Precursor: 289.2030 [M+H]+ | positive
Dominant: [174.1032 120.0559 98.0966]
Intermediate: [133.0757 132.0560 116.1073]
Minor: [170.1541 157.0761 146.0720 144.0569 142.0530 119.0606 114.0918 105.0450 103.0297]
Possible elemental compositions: C16H24N4O (+2.5 ppm), C14H29N2O2P (-3.3 ppm), C9H21FN10 (+7.8 ppm), C13H28N4OS (-9.2 ppm); 9 CHNOPSFCl formulas within 10 ppm
Predicted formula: C16H24N4O
Top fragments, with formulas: 174.1032 C10H12N3+; 132.0560 C7H6N3+; 120.0559 C6H6N3+; 116.1073 C6H14NO+; 98.0966 C6H12N+
Degrees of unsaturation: 7
Connectivity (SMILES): CC1CN(C(C)(C)CNc2ccc(C#N)cn2)CC(C)O1
Instrument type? Bruker timsTOF Pro 2
Energy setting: 40 eV
Collision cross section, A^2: 173.2
